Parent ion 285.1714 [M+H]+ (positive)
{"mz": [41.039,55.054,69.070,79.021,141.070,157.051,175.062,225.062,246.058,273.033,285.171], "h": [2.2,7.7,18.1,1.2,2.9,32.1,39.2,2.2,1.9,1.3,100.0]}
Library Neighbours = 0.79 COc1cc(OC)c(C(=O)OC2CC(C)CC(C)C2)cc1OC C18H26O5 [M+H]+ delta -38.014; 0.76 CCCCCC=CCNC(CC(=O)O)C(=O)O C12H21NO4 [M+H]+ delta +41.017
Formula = C16H20N4O
Fragments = 175.062 C8H7N4O+; 157.051 C8H5N4+; 69.070 C5H9+
Smiles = N#Cc1ncc2cc(CO)n(CCC3CCCCC3)c2n1
Name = 7-(2-cyclohexylethyl)-6-(hydroxymethyl)-7H-pyrrolo[2,3-d]pyrimidine-2-carbonitrile
Instrument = Orbitrap ID-X
Collision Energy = merged NCE 20/45/60
